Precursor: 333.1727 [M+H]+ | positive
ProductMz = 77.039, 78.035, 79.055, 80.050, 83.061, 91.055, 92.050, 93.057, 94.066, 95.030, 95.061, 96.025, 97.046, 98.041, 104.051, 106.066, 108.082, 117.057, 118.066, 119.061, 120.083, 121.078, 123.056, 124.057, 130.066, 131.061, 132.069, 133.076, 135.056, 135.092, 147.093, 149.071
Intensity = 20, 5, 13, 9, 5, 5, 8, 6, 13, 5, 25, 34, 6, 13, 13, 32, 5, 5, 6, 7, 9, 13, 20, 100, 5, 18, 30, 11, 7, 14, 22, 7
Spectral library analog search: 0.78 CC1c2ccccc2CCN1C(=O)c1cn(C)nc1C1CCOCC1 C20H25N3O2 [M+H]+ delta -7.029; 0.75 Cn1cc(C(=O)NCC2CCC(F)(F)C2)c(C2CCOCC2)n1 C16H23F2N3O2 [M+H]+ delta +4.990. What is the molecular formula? C17H21FN4O2. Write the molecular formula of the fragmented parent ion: C17H22FN4O2+. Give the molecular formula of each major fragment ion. 124.057 C7H7FN+, 98.041 C5H5FN+, 96.025 C5H3FN+. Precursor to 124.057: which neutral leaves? C10H15N3O2. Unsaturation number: 9. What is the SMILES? CC(NC(=O)c1cn(C)nc1C1CCOCC1)c1cncc(F)c1. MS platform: Bruker timsTOF Pro 2. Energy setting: 60 eV. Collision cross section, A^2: 175.0.
